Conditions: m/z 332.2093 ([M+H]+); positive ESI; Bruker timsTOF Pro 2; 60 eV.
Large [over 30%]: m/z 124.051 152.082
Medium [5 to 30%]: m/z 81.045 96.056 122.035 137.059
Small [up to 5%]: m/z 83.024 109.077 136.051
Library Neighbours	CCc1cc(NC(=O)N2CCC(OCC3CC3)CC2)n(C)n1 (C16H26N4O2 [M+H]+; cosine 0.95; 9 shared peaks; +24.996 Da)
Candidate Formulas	C12H28F3N5S (+0.8 ppm), C11H27F2N5O4 (-3.3 ppm), C17H25N5O2 (+3.6 ppm), C12H26ClN9 (+6.2 ppm), C22H25N3 (-8.5 ppm); 16 CHNOPSFCl formulas within 10 ppm
Formula	C17H25N5O2
Fragments	152.082 C7H10N3O+, 124.051 C5H6N3O+, 122.035 C5H4N3O+, 96.056 C4H6N3+, 81.045 C4H5N2+
Groups	amide; pyrazole
Smiles	CCc1cc(NC(=O)C2CCCOC2c2cnn(CC)c2)n(C)n1
Name	rac-(2R,3R)-N-(3-ethyl-1-methyl-1H-pyrazol-5-yl)-2-(1-ethyl-1H-pyrazol-4-yl)oxane-3-carboxamide
